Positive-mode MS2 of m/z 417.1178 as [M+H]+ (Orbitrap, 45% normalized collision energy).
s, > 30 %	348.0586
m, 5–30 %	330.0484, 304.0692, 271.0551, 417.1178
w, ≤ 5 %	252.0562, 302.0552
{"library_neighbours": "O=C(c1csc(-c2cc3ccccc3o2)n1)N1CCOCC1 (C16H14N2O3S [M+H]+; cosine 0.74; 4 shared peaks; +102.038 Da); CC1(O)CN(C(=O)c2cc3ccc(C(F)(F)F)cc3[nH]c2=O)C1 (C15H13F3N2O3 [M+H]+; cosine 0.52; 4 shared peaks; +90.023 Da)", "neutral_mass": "416.1096", "candidate_formulas": "C11H17F4N8O3P (+1.9 ppm), C20H15F3N4O3 (+2.2 ppm), C16H23F3O7S (-2.7 ppm), C14H17FN6O8 (+3.2 ppm), C10H21F5N6O2S2 (+4.2 ppm); 122 CHNOPSFCl formulas within 5 ppm", "formula": "C20H15F3N4O3", "fragments": "348.0586 C16H9F3N3O3+, 330.0484 C16H7F3N3O2+, 304.0692 C15H9F3N3O+", "class": "Diazanaphthalenes / Naphthyridines", "smiles": "NC1C2CN(c3nc4c(cc3F)c(=O)c(C(=O)O)cn4-c3ccc(F)cc3F)CC12", "name": "Trovafloxacin"}
